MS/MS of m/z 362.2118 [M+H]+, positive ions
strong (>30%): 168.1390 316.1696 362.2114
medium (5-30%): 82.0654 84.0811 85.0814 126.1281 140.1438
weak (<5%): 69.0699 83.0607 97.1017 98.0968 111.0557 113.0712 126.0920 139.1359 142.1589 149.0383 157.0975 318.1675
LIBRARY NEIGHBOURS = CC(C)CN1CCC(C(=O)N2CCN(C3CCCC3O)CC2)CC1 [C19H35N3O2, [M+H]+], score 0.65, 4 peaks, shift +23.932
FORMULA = C16H31N3O4S
DIAGNOSTIC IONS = 84.0811 = tetrahydropyridinium (piperidine type)
SMILES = N1(S(=O)(=O)N2CCN(C(=O)OCC)CC2)CCC(C(C)(C)C)CC1
INSTRUMENT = Bruker timsTOF Pro 2
COLLISION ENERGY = 20/40/60 eV combined
CCS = 183.9
